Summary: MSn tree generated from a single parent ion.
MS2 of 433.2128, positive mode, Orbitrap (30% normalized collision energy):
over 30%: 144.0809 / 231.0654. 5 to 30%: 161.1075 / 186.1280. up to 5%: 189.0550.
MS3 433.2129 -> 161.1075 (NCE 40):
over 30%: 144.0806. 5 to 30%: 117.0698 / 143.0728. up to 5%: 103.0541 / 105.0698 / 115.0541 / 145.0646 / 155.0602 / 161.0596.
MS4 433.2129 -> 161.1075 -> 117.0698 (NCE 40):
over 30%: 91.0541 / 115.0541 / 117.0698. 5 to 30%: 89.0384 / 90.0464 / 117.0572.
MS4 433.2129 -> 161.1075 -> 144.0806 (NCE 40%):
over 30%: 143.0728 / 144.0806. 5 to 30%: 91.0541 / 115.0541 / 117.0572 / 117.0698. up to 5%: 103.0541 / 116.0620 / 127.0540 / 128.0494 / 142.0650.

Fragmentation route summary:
C26H29N2O4+ -(C16H16O4)-> C10H13N2+ -(CH4N2)-> C9H9+
C26H29N2O4+ -(C16H16O4)-> C10H13N2+ -(H3N)-> C10H10N+
1. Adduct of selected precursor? [M+H]+
2. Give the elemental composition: C26H28N2O4
3. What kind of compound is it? Coumarins and derivatives
4. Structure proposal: c1(OC(C)C)cc2oc(=O)cc(C)c2cc1CCC(=O)NCCc1c[nH]c2ccccc12
5. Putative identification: N-[2-(1H-indol-3-yl)ethyl]-3-[4-methyl-2-oxo-7-(propan-2-yloxy)-2H-chromen-6-yl]propanamide
